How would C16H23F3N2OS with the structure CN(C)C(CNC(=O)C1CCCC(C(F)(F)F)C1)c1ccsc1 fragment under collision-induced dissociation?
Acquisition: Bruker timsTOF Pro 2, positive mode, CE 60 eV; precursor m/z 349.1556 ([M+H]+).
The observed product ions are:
30-100% | 109.045 / 111.061 / 126.038 / 131.067 [C7H9F2+]
5-30% | 85.046 [C5H6F+] / 91.055 [C7H7+] / 93.058 / 97.011 / 99.027 / 103.036 [C5H5F2+] / 123.043 [C5H6F3+] / 151.074 [C7H10F3+]
